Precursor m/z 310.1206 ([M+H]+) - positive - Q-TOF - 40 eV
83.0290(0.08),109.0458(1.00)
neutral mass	309.1125
formula	C14H16FN3O4
fragments	109.0458 C7H6F+
rdbe	8
smiles	c1(COC)nn(CC(=O)N(C)Cc2ccc(F)cc2)c(=O)o1
